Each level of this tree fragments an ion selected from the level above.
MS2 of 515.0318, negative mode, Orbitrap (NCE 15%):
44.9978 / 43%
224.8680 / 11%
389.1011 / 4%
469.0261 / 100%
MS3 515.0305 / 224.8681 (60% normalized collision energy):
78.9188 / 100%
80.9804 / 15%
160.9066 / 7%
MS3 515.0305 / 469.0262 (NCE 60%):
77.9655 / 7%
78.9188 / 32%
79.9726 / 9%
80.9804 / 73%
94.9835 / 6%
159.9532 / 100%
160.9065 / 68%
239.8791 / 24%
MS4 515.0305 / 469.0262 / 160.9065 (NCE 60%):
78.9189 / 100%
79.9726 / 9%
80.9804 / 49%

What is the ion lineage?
C20H24BrN2O5S2-, minus C16H22N2O3 gives C4H2BrO2S2-
C20H24BrN2O5S2-, minus CH2O2 gives C19H22BrN2O3S2-, minus C15H20N2O3S gives C4H2BrS-
adduct: [M+HCOO]-
formula: C19H23BrN2O3S2
name: 1-[(5-BROMOTHIOPHEN-2-YL)SULFONYL]-4-METHYL-N-[(2-METHYLPHENYL)METHYL]PIPERIDINE-4-CARBOXAMIDE
smiles: Cc1ccccc1CNC(=O)C1(C)CCN(S(=O)(=O)c2ccc(Br)s2)CC1
